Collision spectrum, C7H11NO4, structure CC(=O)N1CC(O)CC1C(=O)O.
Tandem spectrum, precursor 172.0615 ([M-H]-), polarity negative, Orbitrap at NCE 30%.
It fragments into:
130.0504 100
100.0399 33
72.0450 27
128.0347 11
41.9981 4
82.0294 2
